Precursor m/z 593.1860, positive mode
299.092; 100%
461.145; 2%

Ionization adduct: [M+H]+. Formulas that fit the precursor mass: C28H32O14 (-0.8 ppm), C16H34F5N8O4PS2 (-2.5 ppm), C22H28N10O8S (-4.2 ppm), C20H42Cl2F3N4O2PS2 (-4.8 ppm); 414 CHNOPSFCl formulas within 5 ppm. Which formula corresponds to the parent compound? C28H32O14. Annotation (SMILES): COc1ccc(-c2coc3c(OC)c(OC4OC(COC5OCC(O)(CO)C5O)C(O)C(O)C4O)ccc3c2=O)cc1. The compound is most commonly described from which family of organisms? Rutaceae. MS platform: Orbitrap ID-X. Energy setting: NCE 20.
